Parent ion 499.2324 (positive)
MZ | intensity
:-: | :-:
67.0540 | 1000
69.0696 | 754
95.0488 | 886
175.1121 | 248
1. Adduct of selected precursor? [M+H]+
2. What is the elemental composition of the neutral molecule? C28H34O8
3. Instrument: Orbitrap ID-X
4. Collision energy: 60% (normalized)
